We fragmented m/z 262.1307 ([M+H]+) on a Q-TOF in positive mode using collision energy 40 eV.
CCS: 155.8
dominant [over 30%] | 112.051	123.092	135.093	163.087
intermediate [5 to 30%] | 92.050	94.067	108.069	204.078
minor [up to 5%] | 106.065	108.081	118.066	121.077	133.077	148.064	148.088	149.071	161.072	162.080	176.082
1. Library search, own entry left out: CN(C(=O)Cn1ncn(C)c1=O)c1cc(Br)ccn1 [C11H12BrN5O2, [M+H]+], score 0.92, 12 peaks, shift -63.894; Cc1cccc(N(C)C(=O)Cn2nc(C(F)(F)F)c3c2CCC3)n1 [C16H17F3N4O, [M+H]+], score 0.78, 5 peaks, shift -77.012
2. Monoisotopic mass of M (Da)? 261.1226
3. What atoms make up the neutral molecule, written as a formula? C12H15N5O2
4. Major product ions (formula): 163.087 C9H11N2O+, 135.093 C8H11N2+, 123.092 C7H11N2+, 112.051 C4H6N3O+, 92.050 C6H6N+
5. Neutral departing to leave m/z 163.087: C3H5N3O
6. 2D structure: Cc1ccc(N(C)C(=O)Cn2ncn(C)c2=O)nc1
